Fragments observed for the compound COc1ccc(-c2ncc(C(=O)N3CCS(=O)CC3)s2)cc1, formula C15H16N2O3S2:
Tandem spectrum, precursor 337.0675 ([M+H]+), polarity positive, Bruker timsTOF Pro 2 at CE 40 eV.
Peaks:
TALL at m/z 190.0329 [C10H8NOS+] / 191.0405 [C10H9NOS+] / 192.0485 [C10H10NOS+] / 205.0564 / 218.0480 / 236.0382 / 261.0699 [C13H13N2O2S+].
MEDIUM at m/z 102.0375 [C4H8NS+] / 134.0606 / 151.0217 / 164.0299 / 177.0248 [C9H7NOS+] / 216.0482 / 219.0702 / 234.0591 / 247.0545 [C12H11N2O2S+].
Collision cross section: 178.5
